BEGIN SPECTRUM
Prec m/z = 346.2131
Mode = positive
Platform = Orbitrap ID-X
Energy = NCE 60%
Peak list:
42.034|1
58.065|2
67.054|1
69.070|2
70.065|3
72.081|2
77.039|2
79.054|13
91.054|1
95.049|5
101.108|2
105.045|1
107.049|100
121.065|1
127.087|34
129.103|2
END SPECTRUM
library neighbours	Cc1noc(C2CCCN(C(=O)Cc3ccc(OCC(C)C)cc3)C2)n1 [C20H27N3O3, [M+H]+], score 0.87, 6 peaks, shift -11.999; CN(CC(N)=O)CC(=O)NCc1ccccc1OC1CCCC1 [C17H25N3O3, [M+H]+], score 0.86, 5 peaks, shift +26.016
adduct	[M+H]+
neutral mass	345.2052
formula	C19H27N3O3
precursor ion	C19H28N3O3+
fragments	127.087 C6H11N2O+; 107.049 C7H7O+; 95.049 C6H7O+; 79.054 C6H7+; 70.065 C4H8N+
groups	lactam, urea, benzene ring, piperazine
smiles	CC1CN(C(=O)NCc2ccccc2OC2CCCC2)CC(=O)N1C
